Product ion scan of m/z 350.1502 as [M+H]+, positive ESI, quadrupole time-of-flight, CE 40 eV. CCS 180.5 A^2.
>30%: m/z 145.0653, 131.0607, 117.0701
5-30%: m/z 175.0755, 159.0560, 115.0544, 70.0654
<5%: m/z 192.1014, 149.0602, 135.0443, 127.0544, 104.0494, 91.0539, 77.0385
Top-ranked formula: C20H19N3O3. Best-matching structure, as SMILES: O=C(Cc1n[nH]c2ccccc12)N1CCCC1c1ccc2c(c1)OCO2. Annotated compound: 1-[2-(1,3-dioxaindan-5-yl)pyrrolidin-1-yl]-2-(1H-indazol-3-yl)ethan-1-one.
